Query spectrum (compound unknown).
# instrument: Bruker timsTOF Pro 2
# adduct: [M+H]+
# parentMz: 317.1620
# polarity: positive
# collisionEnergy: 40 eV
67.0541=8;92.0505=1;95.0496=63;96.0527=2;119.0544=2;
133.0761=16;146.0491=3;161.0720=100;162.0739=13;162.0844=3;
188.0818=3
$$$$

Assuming [M+H]+, what neutral mass results? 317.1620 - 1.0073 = 316.1547 Da.
Neutral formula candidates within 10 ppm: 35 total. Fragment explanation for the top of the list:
C16H20N4O3 +3.7 ppm, 97%
C14H17FN8 -4.1 ppm, 97%
C10H21N8O2P +7.0 ppm, 98%
C9H17FN10O2 +8.6 ppm, 99%
Both C16H20N4O3 and C9H17FN10O2 annotate the same product ions, yet the formula is C16H20N4O3 (+3.7 ppm, RDBE 9).
Given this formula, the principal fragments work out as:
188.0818 C10H10N3O+, loss of C6H11NO2
161.0720 C9H9N2O+, loss of C7H12N2O2
133.0761 C8H9N2+, loss of C8H12N2O3
95.0496 C6H7O+, loss of C10H14N4O2
67.0541 C5H7+, loss of C11H14N4O3
Fragment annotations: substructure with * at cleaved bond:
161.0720 *Cn1c(=O)n(C)c2ccccc21
95.0496 *C(=O)C1CCCC1*
67.0541 *C1CCCC1*
We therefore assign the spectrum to Cn1c(=O)n(CC(=O)NC2CCCC2C(N)=O)c2ccccc21, a compound of formula C16H20N4O3.
